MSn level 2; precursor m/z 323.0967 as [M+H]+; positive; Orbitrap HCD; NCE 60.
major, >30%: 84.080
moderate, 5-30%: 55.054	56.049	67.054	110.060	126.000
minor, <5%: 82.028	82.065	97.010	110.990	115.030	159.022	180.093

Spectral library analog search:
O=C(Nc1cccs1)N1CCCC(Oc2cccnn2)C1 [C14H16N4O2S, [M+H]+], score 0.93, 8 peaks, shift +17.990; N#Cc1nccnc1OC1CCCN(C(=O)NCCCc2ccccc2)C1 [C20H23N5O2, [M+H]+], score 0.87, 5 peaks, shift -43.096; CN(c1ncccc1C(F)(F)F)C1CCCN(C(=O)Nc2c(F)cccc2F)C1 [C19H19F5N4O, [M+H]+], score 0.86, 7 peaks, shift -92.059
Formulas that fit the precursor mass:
C9H16ClFN8S (+0.9 ppm), C14H15FN4O2S (-1.7 ppm), C13H19FO6S (+2.4 ppm); 33 CHNOPSFCl formulas within 5 ppm
What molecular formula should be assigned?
C14H15FN4O2S
Key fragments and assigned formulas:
126.000 C5H4NOS+; 110.060 C6H8NO+; 84.080 C5H10N+; 67.054 C5H7+; 56.049 C3H6N+; 55.054 C4H7+
Anyone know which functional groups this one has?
urea, piperidine, thiophene, pyrimidine, aryl fluoride
Assigned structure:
O=C(Nc1cccs1)N1CCCC(Oc2ncc(F)cn2)C1
